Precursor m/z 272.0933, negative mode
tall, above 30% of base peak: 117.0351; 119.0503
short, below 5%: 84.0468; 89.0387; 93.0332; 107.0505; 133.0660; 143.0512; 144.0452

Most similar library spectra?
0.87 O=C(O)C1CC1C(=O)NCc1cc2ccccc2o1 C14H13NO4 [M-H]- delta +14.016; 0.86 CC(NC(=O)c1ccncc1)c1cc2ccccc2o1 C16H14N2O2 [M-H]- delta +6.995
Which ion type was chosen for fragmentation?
[M-H]-
Which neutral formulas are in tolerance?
C15H15NO4 (+1.7 ppm), C8H12F5N5 (-2.6 ppm), C6H14F3N7S (+8.2 ppm); 25 CHNOPSFCl formulas within 10 ppm
Chemical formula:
C15H15NO4
Peak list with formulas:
119.0503 C8H7O-; 117.0351 C8H5O-
SMILES:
CC(NC(=O)C1CC1C(=O)O)c1cc2ccccc2o1
Which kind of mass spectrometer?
Bruker timsTOF Pro 2
CE:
60 eV
CCS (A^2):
168.0
